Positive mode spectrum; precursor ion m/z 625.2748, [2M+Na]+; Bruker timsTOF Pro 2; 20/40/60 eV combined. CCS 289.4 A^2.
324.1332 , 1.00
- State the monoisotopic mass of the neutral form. 301.1426
- Give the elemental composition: C16H19N3O3
